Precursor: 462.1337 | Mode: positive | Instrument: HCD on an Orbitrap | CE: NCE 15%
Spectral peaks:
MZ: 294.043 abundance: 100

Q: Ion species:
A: [M+H]+
Q: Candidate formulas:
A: C12H22F6N5O5P (+0.3 ppm), C24H20ClN5O3 (+2.1 ppm), C15H25ClN9O2PS (-3.0 ppm), C22H16FN7O4 (+3.6 ppm), C13H26F2N7O3PS2 (+4.3 ppm); 147 CHNOPSFCl formulas within 5 ppm
Q: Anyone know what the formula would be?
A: C24H20ClN5O3
Q: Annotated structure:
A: COc1ccc(CNC(=O)c2cc(-c3cncc(Cl)c3)cnc2-c2ccccn2)nc1OC
